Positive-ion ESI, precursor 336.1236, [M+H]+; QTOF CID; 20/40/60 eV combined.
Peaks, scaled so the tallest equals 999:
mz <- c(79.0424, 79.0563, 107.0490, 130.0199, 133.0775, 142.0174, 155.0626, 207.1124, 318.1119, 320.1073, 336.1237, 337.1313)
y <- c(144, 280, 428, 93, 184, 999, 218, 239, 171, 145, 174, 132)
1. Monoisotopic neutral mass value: 335.1149
2. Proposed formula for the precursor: C15H19ClN5O2+
3. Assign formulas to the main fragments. 318.1119 C15H17ClN5O+, 207.1124 C11H15N2O2+, 142.0174 C5H5ClN3+, 79.0563 C6H7+, 79.0424 C5H5N+
4. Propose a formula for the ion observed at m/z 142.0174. C5H5ClN3+
5. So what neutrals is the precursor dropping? H2O (water) to 318.1119
6. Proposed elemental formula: C15H18ClN5O2
7. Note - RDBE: 9
8. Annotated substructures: alcohol, aniline nitrogen, pyrimidine, aryl chloride
9. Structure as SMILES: OC1CC(c2nc(C3CC3)no2)CC1CNc1ncc(Cl)cn1
